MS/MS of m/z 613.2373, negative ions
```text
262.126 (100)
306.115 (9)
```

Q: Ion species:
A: [2M-H]-
Q: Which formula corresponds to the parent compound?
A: C16H18FNO4
Q: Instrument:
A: Bruker timsTOF Pro 2
Q: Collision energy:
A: 40 eV
Q: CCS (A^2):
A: 234.1
